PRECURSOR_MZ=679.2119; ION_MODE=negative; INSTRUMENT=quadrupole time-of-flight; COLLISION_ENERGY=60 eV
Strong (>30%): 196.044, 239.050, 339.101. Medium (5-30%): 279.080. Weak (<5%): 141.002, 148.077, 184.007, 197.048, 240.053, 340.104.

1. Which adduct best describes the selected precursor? [2M-H]-
2. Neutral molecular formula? C15H20N2O5S
3. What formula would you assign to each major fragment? 239.050 C10H11N2O3S-; 196.044 C9H10NO2S-
4. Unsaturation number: 7
5. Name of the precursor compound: 3-{[4-(cyclopropylsulfamoyl)phenyl]formamido}-3-methylbutanoic acid
6. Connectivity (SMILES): CC(C)(CC(=O)O)NC(=O)c1ccc(S(=O)(=O)NC2CC2)cc1
